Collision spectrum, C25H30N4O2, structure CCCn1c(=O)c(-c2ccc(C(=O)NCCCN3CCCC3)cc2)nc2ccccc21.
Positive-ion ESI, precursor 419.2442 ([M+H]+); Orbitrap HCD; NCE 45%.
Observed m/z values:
Big peaks (above 30% of base peak): 291.1131,348.1706
Mid-size peaks (5-30%): 112.1116
Small peaks (below 5%): 122.0233,313.2049,419.2445
